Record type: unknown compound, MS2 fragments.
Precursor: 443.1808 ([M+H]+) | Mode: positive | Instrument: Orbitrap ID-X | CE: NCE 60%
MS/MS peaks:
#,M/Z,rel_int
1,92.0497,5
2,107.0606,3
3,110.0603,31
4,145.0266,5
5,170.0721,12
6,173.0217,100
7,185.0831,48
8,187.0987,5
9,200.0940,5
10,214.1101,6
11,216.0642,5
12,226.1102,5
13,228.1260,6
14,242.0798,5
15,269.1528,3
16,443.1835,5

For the [M+H]+ case the neutral comes to 443.1808 - 1.0073 = 442.1735 Da.
Of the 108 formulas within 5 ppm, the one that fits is C22H21F3N6O (+1.4 ppm, RDBE 14).
Main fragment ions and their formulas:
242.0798 C12H11F3NO+, loss of C10H11N5
216.0642 C10H9F3NO+, loss of C12H13N5
173.0217 C8H4F3O+, loss of C14H18N6
92.0497 C6H6N+, loss of C16H16F3N5O
These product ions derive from Cc1cccc(Nc2ccc(N3CCN(C(=O)c4cccc(C(F)(F)F)c4)CC3)nn2)n1, molecular formula C22H21F3N6O.
